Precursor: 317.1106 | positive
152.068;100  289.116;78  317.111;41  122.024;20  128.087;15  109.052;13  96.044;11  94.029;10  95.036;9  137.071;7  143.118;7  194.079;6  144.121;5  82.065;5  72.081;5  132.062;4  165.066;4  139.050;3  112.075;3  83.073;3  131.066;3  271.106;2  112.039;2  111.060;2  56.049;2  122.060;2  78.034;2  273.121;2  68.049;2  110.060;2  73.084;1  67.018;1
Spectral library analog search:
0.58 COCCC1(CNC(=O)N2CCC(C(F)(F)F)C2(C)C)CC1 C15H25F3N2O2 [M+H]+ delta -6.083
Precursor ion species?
[M+H]+
Which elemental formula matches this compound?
C14H15F3N2O3
For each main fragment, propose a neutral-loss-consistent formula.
289.116 C13H16F3N2O2+, 152.068 C6H9F3N+, 128.087 C7H11FN+, 122.024 C6H4NO2+, 109.052 C6H7NO+
Neutral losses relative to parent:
CO (carbon monoxide) to 289.116
Functional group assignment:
carboxylic acid, amide, pyridine, pyrrolidine, trifluoromethyl
Inferred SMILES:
CC1(C)C(C(F)(F)F)CCN1C(=O)c1ccnc(C(=O)O)c1
Which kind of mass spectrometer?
Orbitrap ID-X, MSn scans merged into one pseudo-MS2
CE:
merged NCE 20/30/40/60
